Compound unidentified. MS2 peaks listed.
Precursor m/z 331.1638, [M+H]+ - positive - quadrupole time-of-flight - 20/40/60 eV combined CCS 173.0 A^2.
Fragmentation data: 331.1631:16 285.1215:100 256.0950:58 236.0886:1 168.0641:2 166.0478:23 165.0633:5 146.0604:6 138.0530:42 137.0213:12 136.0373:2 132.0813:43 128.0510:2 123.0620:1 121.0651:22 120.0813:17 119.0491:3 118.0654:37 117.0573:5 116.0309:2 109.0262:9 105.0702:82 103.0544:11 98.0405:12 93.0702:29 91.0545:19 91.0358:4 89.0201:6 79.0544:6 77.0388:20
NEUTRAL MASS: 330.1555
PRECURSOR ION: C16H22F3N2O2+
FRAGMENTS: 285.1215 C14H16F3N2O+, 256.0950 C13H13F3NO+, 138.0530 C5H7F3N+, 132.0813 C9H10N+, 105.0702 C8H9+
NEUTRAL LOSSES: C2H6O (ethanol) to 285.1215
DIAGNOSTIC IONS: 91.0545 = benzyl/tropylium; 77.0388 = phenyl
FORMULA: C16H21F3N2O2
RDBE: 6
GROUPS: amide; secondary amine; benzene ring; pyrrolidine; trifluoromethyl
SMILES: FC(F)(F)C1CNCC1C(=O)NCc1ccccc1COCC
